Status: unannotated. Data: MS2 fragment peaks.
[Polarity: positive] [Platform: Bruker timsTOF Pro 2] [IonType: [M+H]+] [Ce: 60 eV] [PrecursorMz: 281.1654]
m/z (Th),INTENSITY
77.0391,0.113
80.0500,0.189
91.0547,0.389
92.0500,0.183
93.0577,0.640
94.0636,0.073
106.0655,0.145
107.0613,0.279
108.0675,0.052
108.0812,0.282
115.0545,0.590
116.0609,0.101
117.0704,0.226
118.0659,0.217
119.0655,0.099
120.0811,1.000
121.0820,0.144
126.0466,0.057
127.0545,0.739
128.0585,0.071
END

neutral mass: 280.1576
fragments: 127.0545 C10H7+; 120.0811 C8H10N+; 117.0704 C9H9+; 115.0545 C9H7+; 108.0812 C7H10N+; 107.0613 C6H7N2+; 93.0577 C6H7N+; 91.0547 C7H7+
diagnostic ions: 91.0547 = benzyl/tropylium
formula: C18H20N2O
rdbe: 10
groups: amide, benzene ring, pyridine
name: (1S,2S)-N-[(3-ethylpyridin-4-yl)methyl]-2-phenylcyclopropane-1-carboxamide
smiles: C1C(C(=O)NCc2ccncc2CC)C1c1ccccc1
